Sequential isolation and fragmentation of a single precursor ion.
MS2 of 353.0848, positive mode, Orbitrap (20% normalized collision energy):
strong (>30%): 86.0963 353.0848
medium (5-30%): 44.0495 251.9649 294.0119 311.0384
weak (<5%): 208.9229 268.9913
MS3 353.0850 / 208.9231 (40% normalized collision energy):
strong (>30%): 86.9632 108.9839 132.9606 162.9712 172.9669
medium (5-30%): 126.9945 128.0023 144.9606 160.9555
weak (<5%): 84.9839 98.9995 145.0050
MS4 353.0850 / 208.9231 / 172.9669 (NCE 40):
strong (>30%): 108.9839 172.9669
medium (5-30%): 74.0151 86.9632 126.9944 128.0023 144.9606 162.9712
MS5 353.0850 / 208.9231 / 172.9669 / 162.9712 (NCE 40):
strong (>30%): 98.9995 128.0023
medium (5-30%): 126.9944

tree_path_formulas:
C14H23Cl2N2O2S+, minus C8H20N2 gives C6H3Cl2O2S+
adduct: [M+H]+
formula: C14H22Cl2N2O2S
smiles: CC(C)NCCN(C(C)C)S(=O)(=O)c1ccc(Cl)cc1Cl
